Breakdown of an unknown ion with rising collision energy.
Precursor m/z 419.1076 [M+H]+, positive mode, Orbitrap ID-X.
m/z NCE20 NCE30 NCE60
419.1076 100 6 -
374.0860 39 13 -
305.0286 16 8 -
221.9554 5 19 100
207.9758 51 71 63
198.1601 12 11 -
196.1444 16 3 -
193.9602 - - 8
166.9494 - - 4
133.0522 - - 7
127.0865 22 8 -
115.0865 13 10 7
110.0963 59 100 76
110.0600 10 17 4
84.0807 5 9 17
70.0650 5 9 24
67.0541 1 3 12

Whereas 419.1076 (C19H24BrN4O2+) is the most intense fragment under gentle conditions, 221.9554 (C9H5BrNO+) prevails under harsh ones.
1. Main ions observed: 374.0860 C18H21BrN3O+, 305.0286 C14H14BrN2O+, 221.9554 C9H5BrNO+, 198.1601 C10H20N3O+, 196.1444 C10H18N3O+, 127.0865 C6H11N2O+, 115.0865 C5H11N2O+, 110.0963 C7H12N+
2. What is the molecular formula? C19H23BrN4O2
3. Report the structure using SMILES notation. NC(=O)C1CCCN1C1CCN(C(=O)c2cc3c(Br)cccc3[nH]2)CC1
